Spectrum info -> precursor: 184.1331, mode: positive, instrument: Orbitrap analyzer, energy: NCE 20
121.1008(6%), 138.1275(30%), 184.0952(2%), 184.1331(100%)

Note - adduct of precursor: [M+H]+. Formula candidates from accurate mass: C10H17NO2 (-0.6 ppm). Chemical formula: C10H17NO2. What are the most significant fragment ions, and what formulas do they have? 138.1275 C9H16N+, 121.1008 C9H13+. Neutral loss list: CH2O2 (formic acid (or H2O + CO)) to 138.1275. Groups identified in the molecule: carboxylic acid; secondary amine; piperidine. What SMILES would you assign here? O=C(O)C1CCC2CCCCC2N1.
